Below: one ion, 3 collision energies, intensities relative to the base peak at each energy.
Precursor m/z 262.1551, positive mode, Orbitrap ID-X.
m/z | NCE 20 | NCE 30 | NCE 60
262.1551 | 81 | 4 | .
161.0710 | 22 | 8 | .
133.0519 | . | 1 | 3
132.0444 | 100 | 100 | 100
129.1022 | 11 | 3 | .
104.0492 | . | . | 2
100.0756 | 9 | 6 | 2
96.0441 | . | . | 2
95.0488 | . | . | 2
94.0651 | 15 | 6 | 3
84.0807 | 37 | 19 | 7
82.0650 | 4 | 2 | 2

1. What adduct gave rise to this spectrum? [M+H]+
2. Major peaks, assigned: 161.0710 C9H9N2O+, 132.0444 C8H6NO+, 129.1022 C6H13N2O+, 94.0651 C6H8N+, 84.0807 C5H10N+
3. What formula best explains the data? C14H19N3O2
4. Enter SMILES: CN1CCC(O)(CNCc2cc3cnccc3o2)C1
